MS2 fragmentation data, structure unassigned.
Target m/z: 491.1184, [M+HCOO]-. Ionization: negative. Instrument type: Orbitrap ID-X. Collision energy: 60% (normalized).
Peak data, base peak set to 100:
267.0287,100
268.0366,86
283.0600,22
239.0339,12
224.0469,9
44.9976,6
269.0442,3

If [M+HCOO]- is correct, the neutral compound is 491.1184 - 44.9982 = 446.1202 Da.
Against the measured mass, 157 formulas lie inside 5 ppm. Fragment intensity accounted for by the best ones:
C21H17F3N4O4 0.0 ppm, 100%
C19H14N10O4 +0.6 ppm, 100%
C22H22O10 -2.5 ppm, 100%
Equal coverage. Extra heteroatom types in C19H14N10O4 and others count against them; C22H22O10 stands (-2.5 ppm, RDBE 12).
Working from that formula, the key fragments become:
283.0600 C16H11O5-, loss of C7H12O7
268.0366 C15H8O5-, loss of C8H15O7
267.0287 C15H7O5-, loss of C8H16O7
239.0339 C14H7O4-, loss of C9H16O8
224.0469 C14H8O3-, loss of C9H15O9
44.9976 CHO2-, loss of C22H22O10
Annotation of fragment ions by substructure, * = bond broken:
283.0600 *Oc1cc2oc(-c3ccccc3)cc(=O)c2c(O)c1OC
268.0366 *Oc1cc2oc(-c3ccccc3)cc(=O)c2c(O)c1O*
267.0287 *Oc1cc2oc(-c3ccccc3)cc(=O)c2c(O)c1O*
Class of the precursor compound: Phenylpropanoids and polyketides / Flavonoids
The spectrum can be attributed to Oroxylin 7-O-glucoside, C22H22O10, COc1c(OC2OC(CO)C(O)C(O)C2O)cc2oc(-c3ccccc3)cc(=O)c2c1O.
